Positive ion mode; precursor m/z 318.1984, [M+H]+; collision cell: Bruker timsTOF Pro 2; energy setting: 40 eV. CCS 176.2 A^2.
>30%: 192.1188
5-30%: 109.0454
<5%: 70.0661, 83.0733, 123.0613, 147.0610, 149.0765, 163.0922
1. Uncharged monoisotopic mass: 317.1903
2. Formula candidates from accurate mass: C18H24FN3O (+2.5 ppm), C12H26F3N3O3 (-4.7 ppm), C21H23N3 (+6.1 ppm), C11H21F2N9 (+7.3 ppm); 16 CHNOPSFCl formulas within 10 ppm
3. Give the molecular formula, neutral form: C18H24FN3O
4. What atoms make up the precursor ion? C18H25FN3O+
5. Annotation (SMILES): CC(C)(C)c1nnc(CN2CCCC2Cc2ccc(F)cc2)o1
6. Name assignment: 2-tert-butyl-5-({2-[(4-fluorophenyl)methyl]pyrrolidin-1-yl}methyl)-1,3,4-oxadiazole
